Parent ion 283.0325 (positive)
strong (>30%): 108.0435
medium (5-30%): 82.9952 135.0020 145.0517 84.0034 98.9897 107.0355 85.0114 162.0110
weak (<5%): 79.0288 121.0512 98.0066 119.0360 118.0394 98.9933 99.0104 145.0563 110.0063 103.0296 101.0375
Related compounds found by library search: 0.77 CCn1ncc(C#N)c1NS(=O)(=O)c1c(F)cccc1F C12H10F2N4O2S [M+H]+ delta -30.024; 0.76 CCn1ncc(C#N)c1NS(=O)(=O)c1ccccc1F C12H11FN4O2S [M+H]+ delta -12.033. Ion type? [M+H]+. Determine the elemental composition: C10H10N4O2S2. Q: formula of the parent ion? C10H11N4O2S2+. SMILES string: CCn1ncc(C#N)c1NS(=O)(=O)c1cccs1. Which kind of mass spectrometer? Bruker timsTOF Pro 2. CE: 60 eV.
